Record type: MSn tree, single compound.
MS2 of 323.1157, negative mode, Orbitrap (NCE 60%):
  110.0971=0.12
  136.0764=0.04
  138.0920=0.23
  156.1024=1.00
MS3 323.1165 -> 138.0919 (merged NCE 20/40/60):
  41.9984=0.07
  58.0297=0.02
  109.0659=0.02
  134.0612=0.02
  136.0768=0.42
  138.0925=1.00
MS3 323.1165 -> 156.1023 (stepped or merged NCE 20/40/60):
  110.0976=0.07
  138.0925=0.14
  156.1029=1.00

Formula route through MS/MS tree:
C16H20ClN2O3- -(C8H8ClNO2)-> C8H12NO-
C16H20ClN2O3- -(C8H6ClNO)-> C8H14NO2-
Ion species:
[M-H]-
What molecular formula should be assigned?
C16H21ClN2O3
Proposed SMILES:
O=C(O)CCC1CCCCN1C(=O)NCc1cccc(Cl)c1
